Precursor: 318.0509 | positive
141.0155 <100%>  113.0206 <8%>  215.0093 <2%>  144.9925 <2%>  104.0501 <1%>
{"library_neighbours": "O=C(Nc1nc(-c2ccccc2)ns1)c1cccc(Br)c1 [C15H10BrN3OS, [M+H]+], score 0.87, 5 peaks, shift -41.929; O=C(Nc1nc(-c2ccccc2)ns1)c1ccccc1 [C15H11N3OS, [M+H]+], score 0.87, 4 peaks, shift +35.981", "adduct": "[M+H]+", "formula": "C15H9F2N3OS", "precursor_ion": "C15H10F2N3OS+", "fragments": "141.0155 C7H3F2O+, 113.0206 C6H3F2+", "rdbe": "12", "smiles": "O=C(Nc1nc(-c2ccccc2)ns1)c1ccc(F)cc1F", "instrument": "Bruker timsTOF Pro 2", "collision_energy": "40 eV", "ccs": "166.3"}
